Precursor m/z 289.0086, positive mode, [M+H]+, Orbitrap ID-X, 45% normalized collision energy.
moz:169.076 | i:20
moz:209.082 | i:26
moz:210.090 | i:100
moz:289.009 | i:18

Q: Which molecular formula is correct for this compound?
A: C12H9BrN4
Q: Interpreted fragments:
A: 210.090 C12H10N4+, 209.082 C12H9N4+
Q: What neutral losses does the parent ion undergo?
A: Br (a bromine radical) to 210.090; BrH (hydrogen bromide) to 209.082
Q: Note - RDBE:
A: 10
Q: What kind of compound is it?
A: Organoheterocyclic compounds > Indoles and derivatives
Q: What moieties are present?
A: benzene ring; indole; pyrimidine; aryl bromide
Q: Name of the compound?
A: 4-(5-bromo-1H-indol-3-yl)pyrimidin-2-amine
Q: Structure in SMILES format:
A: Nc1nccc(-c2c[nH]c3ccc(Br)cc23)n1
